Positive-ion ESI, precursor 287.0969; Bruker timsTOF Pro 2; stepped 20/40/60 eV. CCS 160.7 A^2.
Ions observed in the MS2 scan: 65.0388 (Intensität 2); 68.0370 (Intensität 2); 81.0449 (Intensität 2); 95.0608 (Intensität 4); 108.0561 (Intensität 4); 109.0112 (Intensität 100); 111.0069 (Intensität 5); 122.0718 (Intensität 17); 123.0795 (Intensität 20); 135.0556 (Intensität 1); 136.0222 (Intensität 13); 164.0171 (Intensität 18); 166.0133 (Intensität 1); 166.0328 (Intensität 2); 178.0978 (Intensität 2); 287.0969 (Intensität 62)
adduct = [M+H]+
neutral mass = 286.0888
formula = C14H14N4OS
name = 4-({5H,6H,7H,8H-imidazo[1,2-a]pyrazin-7-yl}methyl)-2-(thiophen-2-yl)-1,3-oxazole
smiles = c1csc(-c2nc(CN3CCn4ccnc4C3)co2)c1
